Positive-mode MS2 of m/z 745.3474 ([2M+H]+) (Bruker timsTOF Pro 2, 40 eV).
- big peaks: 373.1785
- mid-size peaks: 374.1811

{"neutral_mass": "372.1699", "formula": "C21H20N6O"}
